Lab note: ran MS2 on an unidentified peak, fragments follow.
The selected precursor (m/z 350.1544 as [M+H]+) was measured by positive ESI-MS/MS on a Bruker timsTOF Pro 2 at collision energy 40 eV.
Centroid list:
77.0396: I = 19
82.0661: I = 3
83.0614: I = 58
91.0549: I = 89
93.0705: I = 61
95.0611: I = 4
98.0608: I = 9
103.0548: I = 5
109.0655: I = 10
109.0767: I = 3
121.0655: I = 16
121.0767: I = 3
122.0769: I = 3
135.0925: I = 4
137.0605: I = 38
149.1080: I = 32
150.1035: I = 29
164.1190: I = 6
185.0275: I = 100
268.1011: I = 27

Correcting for [M+H]+, the parent compound comes out at 350.1544 - 1.0073 = 349.1471 Da.
58 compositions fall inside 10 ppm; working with C17H23N3O3S (+3.2 ppm; RDBE 8).
Formulas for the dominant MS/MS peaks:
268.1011 C13H18NO3S+, loss of C4H6N2
185.0275 C8H9O3S+, loss of C9H15N3
150.1035 C8H12N3+, loss of C9H12O3S
149.1080 C9H13N2+, loss of C8H11NO3S
93.0705 C7H9+, loss of C10H15N3O3S
91.0549 C7H7+, loss of C10H17N3O3S
83.0614 C4H7N2+, loss of C13H17NO3S
Pieces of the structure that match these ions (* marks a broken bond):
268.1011 *C1CCCCN1S(=O)(=O)c1cc(C)ccc1OC
185.0275 *S(=O)(=O)c1cc(C)ccc1OC
150.1035 *N1CCCCC1c1ccnn1*
149.1080 *CCCCC(*)c1ccnn1C
In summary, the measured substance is COc1ccc(C)cc1S(=O)(=O)N1CCCCC1c1ccnn1C, of composition C17H23N3O3S.
